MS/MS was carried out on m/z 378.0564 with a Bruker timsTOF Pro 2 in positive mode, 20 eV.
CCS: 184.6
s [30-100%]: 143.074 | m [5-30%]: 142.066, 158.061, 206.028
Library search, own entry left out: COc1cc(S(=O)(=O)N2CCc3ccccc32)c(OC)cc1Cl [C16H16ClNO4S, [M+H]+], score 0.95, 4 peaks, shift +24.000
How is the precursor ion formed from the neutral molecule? [M+H]+
MONOISOTOPIC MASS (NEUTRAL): 377.0489
Formula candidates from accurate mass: C18H16ClNO4S (+0.7 ppm), C9H21ClN5O3PS2 (-5.5 ppm), C18H13ClFNO5 (+6.6 ppm), C10H18Cl2F5N3S (-7.3 ppm), C15H20ClNO4S2 (-8.2 ppm); 155 CHNOPSFCl formulas within 10 ppm
Molecular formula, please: C18H16ClNO4S
Write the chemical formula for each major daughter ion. 206.028 C10H8NO2S+, 143.074 C10H9N+, 142.066 C10H8N+
Structural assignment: c1(OC)cc(S(=O)(=O)Nc2cccc3ccccc23)c(OC)cc1Cl
What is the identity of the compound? 4-chloro-2,5-dimethoxy-N-(naphthalen-1-yl)benzene-1-sulfonamide
